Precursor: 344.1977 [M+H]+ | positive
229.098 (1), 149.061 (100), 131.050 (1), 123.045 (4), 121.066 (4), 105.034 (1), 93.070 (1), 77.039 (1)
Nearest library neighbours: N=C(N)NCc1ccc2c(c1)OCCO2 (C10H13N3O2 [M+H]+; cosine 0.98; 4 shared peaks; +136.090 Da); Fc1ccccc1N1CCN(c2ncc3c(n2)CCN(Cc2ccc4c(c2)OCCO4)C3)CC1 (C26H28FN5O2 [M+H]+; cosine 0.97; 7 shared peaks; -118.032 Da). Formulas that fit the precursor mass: C14H28F3N3OS (-0.3 ppm), C16H26FN3O4 (-0.9 ppm), C19H25N3O3 (+2.4 ppm), C10H30N7O2PS (-4.4 ppm); 39 CHNOPSFCl formulas within 10 ppm. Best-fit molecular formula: C19H25N3O3. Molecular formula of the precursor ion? C19H26N3O3+. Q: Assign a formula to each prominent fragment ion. 149.061 C9H9O2+; 123.045 C7H7O2+; 121.066 C8H9O+. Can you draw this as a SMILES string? CC(C)n1nccc1C1OCCC1NCc1ccc2c(c1)OCCO2. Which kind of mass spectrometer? Bruker timsTOF Pro 2. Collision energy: 40 eV. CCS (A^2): 187.1.
